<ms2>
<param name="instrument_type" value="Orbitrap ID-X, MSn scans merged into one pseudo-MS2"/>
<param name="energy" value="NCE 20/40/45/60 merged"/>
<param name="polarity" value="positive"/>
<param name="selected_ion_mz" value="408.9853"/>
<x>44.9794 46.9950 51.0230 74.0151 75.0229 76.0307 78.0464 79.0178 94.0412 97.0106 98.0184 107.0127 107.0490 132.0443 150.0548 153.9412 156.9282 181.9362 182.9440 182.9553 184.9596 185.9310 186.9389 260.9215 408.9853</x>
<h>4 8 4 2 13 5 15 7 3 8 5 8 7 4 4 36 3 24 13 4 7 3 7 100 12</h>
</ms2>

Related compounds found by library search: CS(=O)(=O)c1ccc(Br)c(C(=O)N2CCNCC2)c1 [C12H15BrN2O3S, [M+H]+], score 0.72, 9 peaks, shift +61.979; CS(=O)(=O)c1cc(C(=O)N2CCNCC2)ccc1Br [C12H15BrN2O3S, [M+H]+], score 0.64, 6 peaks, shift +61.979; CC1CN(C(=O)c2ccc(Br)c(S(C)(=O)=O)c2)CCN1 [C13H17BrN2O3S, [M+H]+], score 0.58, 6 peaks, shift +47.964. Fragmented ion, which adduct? [M+H]+. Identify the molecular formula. C16H13BrN2O4S. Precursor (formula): C16H14BrN2O4S+. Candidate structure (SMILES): CS(=O)(=O)c1ccc(Br)c(C(=O)Nc2ccc3c(c2)C(=O)NC3)c1.
